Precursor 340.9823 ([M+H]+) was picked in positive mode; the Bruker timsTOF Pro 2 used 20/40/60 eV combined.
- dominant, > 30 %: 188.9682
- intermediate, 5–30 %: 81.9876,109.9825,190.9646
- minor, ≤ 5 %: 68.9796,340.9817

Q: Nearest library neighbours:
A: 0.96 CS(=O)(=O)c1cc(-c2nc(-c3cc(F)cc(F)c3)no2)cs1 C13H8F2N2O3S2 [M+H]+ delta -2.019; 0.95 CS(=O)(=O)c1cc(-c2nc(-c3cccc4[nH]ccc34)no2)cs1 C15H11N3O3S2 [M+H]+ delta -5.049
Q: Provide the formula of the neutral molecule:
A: C13H9ClN2O3S2
Q: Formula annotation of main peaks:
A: 81.9876 C4H2S+
Q: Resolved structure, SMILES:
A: CS(=O)(=O)c1cc(-c2nc(-c3cccc(Cl)c3)no2)cs1
